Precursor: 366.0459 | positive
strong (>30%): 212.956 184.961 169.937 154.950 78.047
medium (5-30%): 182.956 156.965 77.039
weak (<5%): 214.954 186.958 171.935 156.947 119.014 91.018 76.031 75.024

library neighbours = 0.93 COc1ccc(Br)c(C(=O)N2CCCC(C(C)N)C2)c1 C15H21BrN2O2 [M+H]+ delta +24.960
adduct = [M+H]+
formula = C15H16BrN3O3
rdbe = 9
groups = amide; methoxy; benzene ring; piperidine; aryl bromide
smiles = COc1ccc(C(=O)N2CCCCC2c2ncon2)cc1Br
instrument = Bruker timsTOF Pro 2
collision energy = 60 eV
ccs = 174.3
